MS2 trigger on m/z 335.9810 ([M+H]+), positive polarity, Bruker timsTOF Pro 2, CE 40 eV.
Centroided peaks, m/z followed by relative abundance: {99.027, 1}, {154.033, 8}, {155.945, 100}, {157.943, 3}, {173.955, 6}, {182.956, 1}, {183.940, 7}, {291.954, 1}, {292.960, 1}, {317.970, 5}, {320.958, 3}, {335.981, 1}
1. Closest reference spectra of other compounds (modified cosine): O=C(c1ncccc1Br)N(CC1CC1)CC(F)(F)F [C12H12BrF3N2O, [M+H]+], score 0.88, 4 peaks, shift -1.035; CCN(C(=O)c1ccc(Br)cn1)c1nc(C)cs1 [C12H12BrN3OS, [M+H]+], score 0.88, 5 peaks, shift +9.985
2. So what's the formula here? C13H10BrN3OS
3. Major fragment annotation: 183.940 C6H3BrNO+; 155.945 C5H3BrN+; 154.033 C7H8NOS+
4. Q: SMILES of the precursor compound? n1cc(Br)ccc1C(=O)Nc1sc(CC)cc1C#N
5. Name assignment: 5-bromo-N-(3-cyano-5-ethylthiophen-2-yl)pyridine-2-carboxamide
